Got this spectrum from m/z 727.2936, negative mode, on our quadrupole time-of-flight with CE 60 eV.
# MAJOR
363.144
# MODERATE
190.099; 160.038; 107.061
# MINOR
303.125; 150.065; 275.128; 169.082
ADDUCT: [2M-H]-
FORMULA: C18H19F3N4O
FRAGMENTS: 363.144 C18H18F3N4O-, 190.099 C10H12N3O-, 160.038 C7H5F3N-, 107.061 C6H7N2-
SMILES: O=C(NC1CCN(c2ccccc2C(F)(F)F)C1)c1n[nH]c2c1CCC2
